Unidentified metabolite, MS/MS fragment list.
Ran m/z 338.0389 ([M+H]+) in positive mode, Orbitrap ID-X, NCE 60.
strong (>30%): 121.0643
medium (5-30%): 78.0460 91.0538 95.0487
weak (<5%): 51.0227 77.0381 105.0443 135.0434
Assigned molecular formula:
C15H16BrNO3
Functional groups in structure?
methoxy, benzene ring, pyridine, aryl bromide
Which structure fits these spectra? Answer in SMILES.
CCOc1cc(OCc2ccc(OC)cc2)ncc1Br
